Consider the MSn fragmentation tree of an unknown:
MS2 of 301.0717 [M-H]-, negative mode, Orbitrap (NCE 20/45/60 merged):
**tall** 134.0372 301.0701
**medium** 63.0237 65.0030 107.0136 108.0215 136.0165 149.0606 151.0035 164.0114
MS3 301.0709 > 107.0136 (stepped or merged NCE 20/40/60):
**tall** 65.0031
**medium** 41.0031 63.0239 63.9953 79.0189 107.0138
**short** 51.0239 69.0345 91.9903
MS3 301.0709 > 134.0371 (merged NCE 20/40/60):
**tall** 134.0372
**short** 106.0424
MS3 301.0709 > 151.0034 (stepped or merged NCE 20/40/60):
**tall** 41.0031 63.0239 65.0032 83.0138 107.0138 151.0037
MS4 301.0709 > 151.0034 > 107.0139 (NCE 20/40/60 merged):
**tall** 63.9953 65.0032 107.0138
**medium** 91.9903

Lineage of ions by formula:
C16H13O6- -(C10H10O4)-> C6H3O2-
C16H13O6- -(C8H7O4)-> C8H6O2-
C16H13O6- -(C9H10O2)-> C7H3O4- -(CO2)-> C6H3O2-
{"formula": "C16H14O6", "smiles": "COc1cc(C2CC(=O)c3c(O)cc(O)cc3O2)ccc1O", "name": "Homoeriodictyol"}
